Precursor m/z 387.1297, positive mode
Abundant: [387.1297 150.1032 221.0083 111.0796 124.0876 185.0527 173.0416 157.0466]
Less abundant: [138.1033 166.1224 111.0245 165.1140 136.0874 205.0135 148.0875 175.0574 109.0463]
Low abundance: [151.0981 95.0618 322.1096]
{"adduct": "[M+H]+", "formula": "C16H20F2N4O3S", "fragments": "322.1096 C14H18N4O3S+; 221.0083 C8H7F2O3S+; 205.0135 C8H7F2O2S+; 165.1140 C8H13N4+; 157.0466 C8H7F2O+; 151.0981 C7H11N4+; 136.0874 C7H10N3+", "rdbe": "8", "smiles": "O=S(=O)(NC1CCc2nc(CC)nn2C1)c1ccc(OCC(F)F)cc1", "instrument": "Bruker timsTOF Pro 2", "collision_energy": "40 eV", "ccs": "192.6"}
